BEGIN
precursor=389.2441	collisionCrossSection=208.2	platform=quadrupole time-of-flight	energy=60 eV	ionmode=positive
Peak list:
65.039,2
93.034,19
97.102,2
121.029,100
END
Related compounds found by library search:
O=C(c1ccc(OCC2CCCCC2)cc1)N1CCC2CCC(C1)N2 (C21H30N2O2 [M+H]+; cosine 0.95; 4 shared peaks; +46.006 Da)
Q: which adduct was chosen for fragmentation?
[M+H]+
Top-ranked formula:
C22H32N2O4
Exercise: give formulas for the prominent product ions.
121.029 C7H5O2+, 93.034 C6H5O+
rdbe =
8
Connectivity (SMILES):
CN(CC(=O)O)C1CCN(C(=O)c2ccc(OCC3CCCCC3)cc2)CC1
